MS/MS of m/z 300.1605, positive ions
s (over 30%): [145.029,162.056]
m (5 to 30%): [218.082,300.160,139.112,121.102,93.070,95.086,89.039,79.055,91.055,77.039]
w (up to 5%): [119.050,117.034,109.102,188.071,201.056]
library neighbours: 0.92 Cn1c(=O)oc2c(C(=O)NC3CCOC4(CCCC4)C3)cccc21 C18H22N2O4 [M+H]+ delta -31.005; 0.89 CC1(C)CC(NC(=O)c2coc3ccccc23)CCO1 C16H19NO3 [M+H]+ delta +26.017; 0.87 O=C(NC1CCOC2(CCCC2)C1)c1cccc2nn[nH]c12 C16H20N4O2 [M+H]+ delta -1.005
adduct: [M+H]+
candidate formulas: C10H23ClFN5O2 (+2.6 ppm), C18H21NO3 (+3.6 ppm), C13H22ClN5O (+6.5 ppm), C11H18FN7O2 (+8.8 ppm); 24 CHNOPSFCl formulas within 10 ppm
formula: C18H21NO3
fragments: 218.082 C12H12NO3+; 162.056 C9H8NO2+; 145.029 C9H5O2+; 139.112 C9H15O+; 121.102 C9H13+; 95.086 C7H11+; 93.070 C7H9+; 89.039 C7H5+
diagnostic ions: 77.039 = phenyl
groups: amide, benzene ring, furan
name: N-{6-oxaspiro[4.5]decan-9-yl}-1-benzofuran-3-carboxamide
smiles: c12ccccc1occ2C(=O)NC1CCOC2(CCCC2)C1
instrument: Bruker timsTOF Pro 2
collision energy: stepped 20/40/60 eV
